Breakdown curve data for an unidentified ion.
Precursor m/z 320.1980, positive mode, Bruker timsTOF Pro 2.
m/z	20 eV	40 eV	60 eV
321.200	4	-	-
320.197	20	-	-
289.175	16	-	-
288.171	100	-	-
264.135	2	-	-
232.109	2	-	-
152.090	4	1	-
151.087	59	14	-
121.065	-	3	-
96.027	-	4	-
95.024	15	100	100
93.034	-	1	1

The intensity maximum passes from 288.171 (C16H22N3O2+) at low energy to 95.024 (C4H3N2O+) at high energy.
ADDUCT: [M+H]+
FORMULA: C17H25N3O3
SMILES: COC(=O)C1C2CCC(C2)C1NC(=O)c1cnn(C(C)(C)C)c1
